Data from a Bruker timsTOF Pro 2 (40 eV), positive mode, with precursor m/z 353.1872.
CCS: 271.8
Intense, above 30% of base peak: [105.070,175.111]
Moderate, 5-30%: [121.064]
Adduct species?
[M+H]+
So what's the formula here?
C21H24N2O3
Inferred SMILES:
COc1ccc(C2(NC(=O)c3ccc(NC(C)=O)cc3)CCCC2)cc1
